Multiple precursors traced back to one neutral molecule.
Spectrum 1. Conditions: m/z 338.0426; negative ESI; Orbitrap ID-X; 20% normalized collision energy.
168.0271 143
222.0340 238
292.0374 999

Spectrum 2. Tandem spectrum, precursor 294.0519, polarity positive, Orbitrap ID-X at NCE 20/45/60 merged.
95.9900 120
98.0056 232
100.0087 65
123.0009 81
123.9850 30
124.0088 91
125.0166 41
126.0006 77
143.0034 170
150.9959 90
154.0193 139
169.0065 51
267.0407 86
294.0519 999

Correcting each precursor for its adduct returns 293.0444 from 338.0426 as [M+HCOO]-, 293.0446 from 294.0519 as [M+H]+.
{"formula": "C10H10F3N3O2S", "fragments": "from the [M+H]+ precursor, 150.9959 C6H3N2OS+, 125.0166 C5H5N2S+, 124.0088 C5H4N2S+, 123.0009 C5H3N2S+", "smiles": "CC(O)(CNC(=O)c1csc2cncn12)C(F)(F)F"}
